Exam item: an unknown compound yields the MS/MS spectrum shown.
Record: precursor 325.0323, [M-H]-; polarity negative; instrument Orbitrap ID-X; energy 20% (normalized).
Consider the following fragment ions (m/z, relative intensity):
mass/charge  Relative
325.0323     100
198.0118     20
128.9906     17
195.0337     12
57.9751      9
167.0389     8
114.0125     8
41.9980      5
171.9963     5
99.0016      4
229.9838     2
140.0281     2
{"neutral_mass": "326.0404", "formula": "C13H12ClFN4OS", "smiles": "Cc1nnc(N2CC(NC(=O)c3cc(F)cc(Cl)c3)C2)s1", "name": "3-Chloro-5-fluoro-N-[1-(5-methyl-1,3,4-thiadiazol-2-yl)azetidin-3-yl]benzamide"}
